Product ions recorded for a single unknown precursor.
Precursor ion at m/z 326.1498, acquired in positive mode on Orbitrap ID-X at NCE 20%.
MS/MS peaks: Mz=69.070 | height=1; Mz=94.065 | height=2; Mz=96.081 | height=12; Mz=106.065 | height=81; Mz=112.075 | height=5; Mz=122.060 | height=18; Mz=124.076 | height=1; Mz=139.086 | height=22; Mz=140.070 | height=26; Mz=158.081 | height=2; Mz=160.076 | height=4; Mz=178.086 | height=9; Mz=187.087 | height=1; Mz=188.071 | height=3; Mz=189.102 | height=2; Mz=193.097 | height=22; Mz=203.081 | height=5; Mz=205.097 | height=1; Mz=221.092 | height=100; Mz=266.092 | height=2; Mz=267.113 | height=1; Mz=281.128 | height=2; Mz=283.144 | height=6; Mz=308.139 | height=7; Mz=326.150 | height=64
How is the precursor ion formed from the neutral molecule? [M+H]+. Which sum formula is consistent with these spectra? C18H19N3O3. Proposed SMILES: O=C(Nc1onc2c1CCCC2)C1CC(=O)N(c2ccccc2)C1.
